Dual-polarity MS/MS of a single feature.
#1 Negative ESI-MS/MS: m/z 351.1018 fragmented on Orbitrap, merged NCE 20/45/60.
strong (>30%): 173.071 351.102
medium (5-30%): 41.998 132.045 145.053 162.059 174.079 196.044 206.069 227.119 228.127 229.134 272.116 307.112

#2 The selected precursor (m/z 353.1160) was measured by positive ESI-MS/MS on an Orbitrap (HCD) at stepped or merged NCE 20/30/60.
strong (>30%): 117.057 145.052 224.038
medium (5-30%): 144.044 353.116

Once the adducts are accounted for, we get 352.1091 from 351.1018 as [M-H]-; 352.1087 from 353.1160 as [M+H]+.
- Which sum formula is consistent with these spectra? C16H20N2O5S
- Fragment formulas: from the [M+H]+ precursor, 224.038 C10H10NO3S+, 145.052 C9H7NO+, 144.044 C9H6NO+, 117.057 C8H7N+
- Annotated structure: CS(=O)(=O)N1CCc2cc(C(=O)N3CCCC(C(=O)O)C3)ccc21
